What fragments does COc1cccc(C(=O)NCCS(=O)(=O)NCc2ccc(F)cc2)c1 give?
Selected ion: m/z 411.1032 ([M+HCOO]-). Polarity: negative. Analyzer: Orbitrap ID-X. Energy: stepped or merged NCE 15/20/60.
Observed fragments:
large (> 30 %): 64.9697 [HO2S-], 150.0553 [C8H8NO2-], 365.0976 [C17H18FN2O4S-] | medium (5–30 %): 63.9619 [O2S-], 78.9853 [CH3O2S-], 188.0180, 242.0493 [C10H12NO4S-] | small (≤ 5 %): 41.9980 [CNO-], 93.0009 [C2H5O2S-], 170.0073
